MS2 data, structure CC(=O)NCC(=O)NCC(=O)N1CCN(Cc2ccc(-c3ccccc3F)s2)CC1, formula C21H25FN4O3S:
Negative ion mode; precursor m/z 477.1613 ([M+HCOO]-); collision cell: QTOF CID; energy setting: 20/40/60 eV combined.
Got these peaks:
big peaks, 30-100%: m/z 431.1561 [C21H24FN4O3S-]
mid-size peaks, 5-30%: m/z 113.0359 [C4H5N2O2-], 389.1471 [C19H22FN4O2S-]
small peaks, 0-5%: m/z 114.0199, 177.0173 [C10H6FS-], 320.0891
CCS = 215.9
